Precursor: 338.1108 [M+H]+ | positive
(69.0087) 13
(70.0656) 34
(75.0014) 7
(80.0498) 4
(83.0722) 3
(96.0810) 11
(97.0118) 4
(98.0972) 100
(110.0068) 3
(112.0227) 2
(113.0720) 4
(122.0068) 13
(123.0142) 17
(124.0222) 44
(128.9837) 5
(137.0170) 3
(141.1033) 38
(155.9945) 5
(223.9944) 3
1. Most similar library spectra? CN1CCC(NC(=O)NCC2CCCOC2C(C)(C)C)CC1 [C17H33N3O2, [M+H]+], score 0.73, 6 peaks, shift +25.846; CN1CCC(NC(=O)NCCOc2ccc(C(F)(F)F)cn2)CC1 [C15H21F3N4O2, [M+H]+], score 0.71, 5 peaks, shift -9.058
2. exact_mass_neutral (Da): 337.1031
3. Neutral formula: C14H19N5OS2
4. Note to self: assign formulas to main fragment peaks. 141.1033 C7H13N2O+, 98.0972 C6H12N+, 96.0810 C6H10N+, 70.0656 C4H8N+, 69.0087 C2HN2O+
5. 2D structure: Cc1ccsc1-c1nsc(NC(=O)NC2CCN(C)CC2)n1
6. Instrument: Bruker timsTOF Pro 2
7. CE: 60 eV
8. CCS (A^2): 181.2
